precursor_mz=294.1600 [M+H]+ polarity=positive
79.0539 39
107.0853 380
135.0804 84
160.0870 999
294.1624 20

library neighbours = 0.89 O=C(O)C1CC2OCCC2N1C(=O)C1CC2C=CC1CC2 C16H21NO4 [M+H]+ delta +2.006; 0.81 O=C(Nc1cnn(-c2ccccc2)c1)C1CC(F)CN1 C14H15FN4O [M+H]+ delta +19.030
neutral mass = 293.1528
formula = C18H19N3O
fragments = 160.0870 C9H10N3+, 135.0804 C9H11O+, 107.0853 C8H11+
smiles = O=C(Nc1[nH]ncc1-c1ccccc1)C1CC2C=CC1CC2
name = rac-(1R,2R,4R)-N-(4-phenyl-1H-pyrazol-5-yl)bicyclo[2.2.2]oct-5-ene-2-carboxamide
instrument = Orbitrap ID-X
collision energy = NCE 20%
